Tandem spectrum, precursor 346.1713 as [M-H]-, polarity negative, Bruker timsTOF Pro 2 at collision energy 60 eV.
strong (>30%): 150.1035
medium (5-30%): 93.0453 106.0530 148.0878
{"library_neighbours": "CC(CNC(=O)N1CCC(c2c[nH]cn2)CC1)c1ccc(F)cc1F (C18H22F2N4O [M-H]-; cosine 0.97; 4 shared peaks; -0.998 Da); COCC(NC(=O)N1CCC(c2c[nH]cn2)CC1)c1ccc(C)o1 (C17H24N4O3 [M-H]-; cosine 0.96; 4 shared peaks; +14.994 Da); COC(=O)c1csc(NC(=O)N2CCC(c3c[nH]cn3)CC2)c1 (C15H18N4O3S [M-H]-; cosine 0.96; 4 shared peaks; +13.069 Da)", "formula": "C17H25N5OS", "smiles": "Cc1nc(CC(C)C)c(NC(=O)N2CCC(c3c[nH]cn3)CC2)s1", "name": "4-(1H-imidazol-4-yl)-N-[2-methyl-4-(2-methylpropyl)-1,3-thiazol-5-yl]piperidine-1-carboxamide"}
